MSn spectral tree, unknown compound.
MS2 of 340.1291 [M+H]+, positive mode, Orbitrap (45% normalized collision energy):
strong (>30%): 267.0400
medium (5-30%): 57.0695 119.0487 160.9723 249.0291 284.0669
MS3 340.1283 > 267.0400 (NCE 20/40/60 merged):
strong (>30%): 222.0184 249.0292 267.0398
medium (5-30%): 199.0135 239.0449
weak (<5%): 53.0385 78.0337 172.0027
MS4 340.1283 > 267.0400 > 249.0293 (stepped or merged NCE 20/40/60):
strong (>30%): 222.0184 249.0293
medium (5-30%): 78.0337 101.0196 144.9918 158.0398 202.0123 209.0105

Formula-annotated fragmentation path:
C18H18N3O4+ -(C4H11N)-> C14H7N2O4+ -(H2O)-> C14H5N2O3+
FORMULA	C18H17N3O4
SMILES	COC(=O)c1ccc(Cn2nc(C3CC3)n(-c3ccccc3)c2=O)o1
